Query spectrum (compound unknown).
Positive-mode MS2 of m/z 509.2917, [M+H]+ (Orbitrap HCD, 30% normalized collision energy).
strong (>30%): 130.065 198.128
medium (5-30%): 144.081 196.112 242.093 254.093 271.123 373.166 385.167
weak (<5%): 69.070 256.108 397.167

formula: C32H36N4O2
name: Amauromine
smiles: C=CC(C)(C)C12CC3C(=O)N4C(CC5(C(C)(C)C=C)c6ccccc6NC45)C(=O)N3C1Nc1ccccc12
